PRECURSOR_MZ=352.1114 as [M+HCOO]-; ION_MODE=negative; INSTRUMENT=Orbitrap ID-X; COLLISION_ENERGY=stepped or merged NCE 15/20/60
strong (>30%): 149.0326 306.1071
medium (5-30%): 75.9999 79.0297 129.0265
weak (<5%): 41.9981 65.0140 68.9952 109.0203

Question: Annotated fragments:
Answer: 306.1071 C12H15F3N3O3-; 149.0326 C5H4F3N2-; 129.0265 C5H3F2N2-; 79.0297 C4H3N2-; 68.9952 CF3-
Question: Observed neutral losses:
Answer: CH2O2 (formic acid from the adduct) to 306.1071
Question: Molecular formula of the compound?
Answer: C12H16F3N3O3
Question: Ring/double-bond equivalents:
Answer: 5
Question: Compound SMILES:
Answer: Cc1c(C(=O)NC2(CCO)CCOC2)n[nH]c1C(F)(F)F
